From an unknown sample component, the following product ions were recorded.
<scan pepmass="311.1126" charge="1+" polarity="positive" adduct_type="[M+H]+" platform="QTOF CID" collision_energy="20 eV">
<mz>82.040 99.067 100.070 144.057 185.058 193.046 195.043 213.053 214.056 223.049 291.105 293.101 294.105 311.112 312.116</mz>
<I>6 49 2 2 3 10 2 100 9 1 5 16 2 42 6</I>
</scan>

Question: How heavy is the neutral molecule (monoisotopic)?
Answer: 310.1041
Question: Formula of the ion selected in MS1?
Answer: C14H14F3N4O+
Question: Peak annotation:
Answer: 293.101 C14H12F3N4+; 291.105 C14H13F2N4O+; 213.053 C11H8F3O+; 193.046 C11H7F2O+; 99.067 C3H7N4+; 82.040 C3H4N3+
Question: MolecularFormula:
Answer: C14H13F3N4O
Question: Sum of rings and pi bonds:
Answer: 9
Question: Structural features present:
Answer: amide, benzene ring, trifluoromethyl
Question: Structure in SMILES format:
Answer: [nH]1cnnc1CNC(=O)C1CC1c1cccc(C(F)(F)F)c1
